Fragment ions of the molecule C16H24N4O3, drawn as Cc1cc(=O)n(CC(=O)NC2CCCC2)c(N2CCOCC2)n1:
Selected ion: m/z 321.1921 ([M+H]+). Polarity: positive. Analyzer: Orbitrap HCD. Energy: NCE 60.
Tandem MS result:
44.0493(38) [C2H6N+] 58.0284(87) [C2H4NO+] 67.0538(26) [C5H7+] 69.0695(28) [C5H9+] 84.0440(95) [C4H6NO+] 84.0804(28) [C5H10N+] 98.0960(41) [C6H12N+] 109.0392(62) [C5H5N2O+] 110.0596(36) [C6H8NO+] 126.0910(22) [C7H12NO+] 152.0814(452) [C7H10N3O+] 178.0973(162) [C9H12N3O+] 196.1077(1000) [C9H14N3O2+] 208.1079(24) [C10H14N3O2+]
